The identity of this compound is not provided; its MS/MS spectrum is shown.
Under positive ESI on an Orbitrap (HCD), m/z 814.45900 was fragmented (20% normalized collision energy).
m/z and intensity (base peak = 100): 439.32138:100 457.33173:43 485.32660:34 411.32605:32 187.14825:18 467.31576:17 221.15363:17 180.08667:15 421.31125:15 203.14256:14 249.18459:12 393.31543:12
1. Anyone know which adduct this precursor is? [M+NH4]+
2. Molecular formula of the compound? C41H64O15
3. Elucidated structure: CC1(C)CCC2(C(=O)OC3OC(CO)C(O)C(O)C3O)C(O)CC3(C)C(=CCC4C5(C)CCC(OC6OCC(O)C(O)C6O)C(C)(C(=O)O)C5CCC43C)C2C1
4. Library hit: Dianchinenoside B
5. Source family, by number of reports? Caryophyllaceae
